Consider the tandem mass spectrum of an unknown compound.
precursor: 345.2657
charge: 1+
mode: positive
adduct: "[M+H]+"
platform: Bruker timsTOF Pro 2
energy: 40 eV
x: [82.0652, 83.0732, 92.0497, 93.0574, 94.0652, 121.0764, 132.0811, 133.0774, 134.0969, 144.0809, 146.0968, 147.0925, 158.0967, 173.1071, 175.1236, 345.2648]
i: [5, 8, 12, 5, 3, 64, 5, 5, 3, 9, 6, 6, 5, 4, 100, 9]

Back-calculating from [M+H]+, 345.2657 - 1.0073 yields a neutral mass of 344.2584 Da.
Considering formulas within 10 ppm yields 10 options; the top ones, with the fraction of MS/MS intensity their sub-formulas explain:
C17H33FN4O2 -1.0 ppm, 11%
C20H32N4O +2.4 ppm, 98%
C18H37N2O2P -2.4 ppm, 11%
C13H29FN10 +6.8 ppm, 42%
Best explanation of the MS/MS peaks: C20H32N4O (+2.4 ppm, RDBE 7).
Interpreting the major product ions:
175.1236 C11H15N2+, loss of C9H18N2O
144.0809 C10H10N+, loss of C10H23N3O
121.0764 C7H9N2+, loss of C13H24N2O
92.0497 C6H6N+, loss of C14H27N3O
83.0732 C5H9N+, loss of C15H24N3O
The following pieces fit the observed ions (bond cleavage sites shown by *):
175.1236 *C1CCN(Cc2ccccn2)CC1
92.0497 *Cc1ccccn1
83.0732 *C1CCN(*)CC1
Best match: (5R,6S)-6-tert-butyl-5-({1-[(pyridin-2-yl)methyl]piperidin-4-yl}amino)piperidin-2-one (C20H32N4O), SMILES CC(C)(C)C1NC(=O)CCC1NC1CCN(Cc2ccccn2)CC1
